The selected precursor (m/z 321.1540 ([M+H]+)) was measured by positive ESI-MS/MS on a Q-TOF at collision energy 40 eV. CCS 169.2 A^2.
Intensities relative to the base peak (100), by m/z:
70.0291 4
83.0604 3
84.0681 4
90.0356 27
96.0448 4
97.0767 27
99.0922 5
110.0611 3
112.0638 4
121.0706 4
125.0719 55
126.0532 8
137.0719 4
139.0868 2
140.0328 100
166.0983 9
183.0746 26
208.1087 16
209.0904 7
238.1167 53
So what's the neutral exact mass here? 320.1460. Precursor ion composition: C13H20F3N4O2+. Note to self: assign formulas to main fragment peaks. 238.1167 C9H15F3N3O+; 140.0328 C4H5F3NO+; 97.0767 C5H9N2+. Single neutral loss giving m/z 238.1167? C4H5NO. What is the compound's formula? C13H19F3N4O2. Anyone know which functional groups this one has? tertiary amine, urea, piperazine, trifluoromethyl. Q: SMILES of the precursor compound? Cc1cc(CN2CCN(C(=O)N(C)CC(F)(F)F)CC2)no1.
